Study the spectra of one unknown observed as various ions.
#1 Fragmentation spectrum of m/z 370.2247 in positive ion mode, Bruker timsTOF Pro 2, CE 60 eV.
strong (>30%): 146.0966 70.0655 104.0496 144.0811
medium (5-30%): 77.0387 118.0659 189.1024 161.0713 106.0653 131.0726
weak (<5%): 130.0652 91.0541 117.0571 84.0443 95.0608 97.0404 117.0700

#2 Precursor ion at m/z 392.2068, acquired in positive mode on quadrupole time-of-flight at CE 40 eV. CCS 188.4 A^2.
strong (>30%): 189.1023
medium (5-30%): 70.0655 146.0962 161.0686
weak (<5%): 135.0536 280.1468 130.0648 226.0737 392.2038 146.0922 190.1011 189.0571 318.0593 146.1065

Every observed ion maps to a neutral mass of 369.2174 from 370.2247 as [M+H]+, 369.2176 from 392.2068 as [M+Na]+.
FORMULA: C20H27N5O2
FRAGMENTS: from the [M+Na]+ precursor, 189.1023 C11H13N2O+, 161.0686 C7H10N2NaO+, 146.0962 C10H12N+, 135.0536 C5H8N2NaO+, 70.0655 C4H8N+
SMILES: CC(C)c1nc(C2CCCN2C(=O)NC2CCN(c3ccccc3)C2)no1
NAME: N-(1-phenylpyrrolidin-3-yl)-2-[5-(propan-2-yl)-1,2,4-oxadiazol-3-yl]pyrrolidine-1-carboxamide
